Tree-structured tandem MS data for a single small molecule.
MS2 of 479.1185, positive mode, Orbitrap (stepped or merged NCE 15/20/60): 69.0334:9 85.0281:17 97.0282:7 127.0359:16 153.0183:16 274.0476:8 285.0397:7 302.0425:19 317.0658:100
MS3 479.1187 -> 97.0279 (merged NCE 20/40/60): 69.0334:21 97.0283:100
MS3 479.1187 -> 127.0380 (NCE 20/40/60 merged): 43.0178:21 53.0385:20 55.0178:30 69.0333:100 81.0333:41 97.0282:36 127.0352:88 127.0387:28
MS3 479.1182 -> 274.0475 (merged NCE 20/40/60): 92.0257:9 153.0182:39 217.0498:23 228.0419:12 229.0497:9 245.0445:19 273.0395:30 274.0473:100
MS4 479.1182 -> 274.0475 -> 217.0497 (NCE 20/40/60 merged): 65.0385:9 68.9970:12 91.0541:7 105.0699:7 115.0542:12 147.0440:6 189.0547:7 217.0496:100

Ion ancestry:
C22H23O12+ -(C17H18O10)-> C5H5O2+
C22H23O12+ -(C16H16O9)-> C6H7O3+
C22H23O12+ -(C8H13O6)-> C14H10O6+
adduct	[M+H]+
formula	C22H22O12
class	Flavonoids / Flavonoid glycosides
np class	Shikimates and Phenylpropanoids; Flavonoids; Flavonols
name	isorhamnetin-3-O-glucoside
smiles	COc1cc(-c2oc3cc(O)cc(O)c3c(=O)c2OC2OC(CO)C(O)C(O)C2O)ccc1O
